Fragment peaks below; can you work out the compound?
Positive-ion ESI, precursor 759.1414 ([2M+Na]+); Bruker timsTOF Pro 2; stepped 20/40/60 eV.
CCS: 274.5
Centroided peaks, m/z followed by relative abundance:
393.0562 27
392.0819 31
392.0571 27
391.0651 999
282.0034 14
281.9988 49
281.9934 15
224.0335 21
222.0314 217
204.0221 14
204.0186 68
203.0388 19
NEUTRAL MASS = 368.0755
PRECURSOR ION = C30H28F4N8NaO6S2+
FORMULA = C15H14F2N4O3S
RDBE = 10
GROUPS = amide, imide, thioether, benzene ring
SMILES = O=C(CSc1nncn1C1CC1)NC(=O)c1ccc(OC(F)F)cc1
